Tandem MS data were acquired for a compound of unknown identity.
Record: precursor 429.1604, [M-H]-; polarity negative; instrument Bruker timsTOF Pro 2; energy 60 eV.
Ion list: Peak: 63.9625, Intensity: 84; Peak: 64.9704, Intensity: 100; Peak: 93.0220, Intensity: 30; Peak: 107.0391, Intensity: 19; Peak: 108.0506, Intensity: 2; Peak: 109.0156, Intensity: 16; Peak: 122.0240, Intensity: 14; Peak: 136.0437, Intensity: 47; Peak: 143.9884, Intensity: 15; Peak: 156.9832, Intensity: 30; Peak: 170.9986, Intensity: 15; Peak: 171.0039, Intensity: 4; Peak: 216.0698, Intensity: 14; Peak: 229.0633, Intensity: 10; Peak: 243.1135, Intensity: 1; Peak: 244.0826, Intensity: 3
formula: C21H26N4O4S
smiles: CCN(CC)S(=O)(=O)c1ccc(=O)n(CC(=O)NCCc2c[nH]c3ccccc23)c1
